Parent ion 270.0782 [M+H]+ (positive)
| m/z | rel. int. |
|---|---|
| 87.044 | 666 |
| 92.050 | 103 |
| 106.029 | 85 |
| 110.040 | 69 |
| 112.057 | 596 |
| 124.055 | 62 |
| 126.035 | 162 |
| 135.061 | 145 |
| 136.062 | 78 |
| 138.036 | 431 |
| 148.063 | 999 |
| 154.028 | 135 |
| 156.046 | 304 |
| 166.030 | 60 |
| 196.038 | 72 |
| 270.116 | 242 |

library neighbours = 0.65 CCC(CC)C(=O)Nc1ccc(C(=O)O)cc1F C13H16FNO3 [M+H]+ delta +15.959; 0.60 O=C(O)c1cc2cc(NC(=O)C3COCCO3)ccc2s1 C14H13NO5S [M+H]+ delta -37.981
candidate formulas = C9H13F2NO6 (-0.6 ppm), C12H12FNO5 (+3.6 ppm), C13H13F2NOS (+8.7 ppm), C9H16FNO5S (-8.9 ppm), C7H10F3N5O3 (-9.8 ppm); 24 CHNOPSFCl formulas within 10 ppm
formula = C12H12FNO5
precursor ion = C12H13FNO5+
smiles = O=C(O)c1ccc(NC(=O)C2COCCO2)c(F)c1
name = 4-(1,4-dioxane-2-amido)-3-fluorobenzoic acid
instrument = Bruker timsTOF Pro 2
collision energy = 40 eV
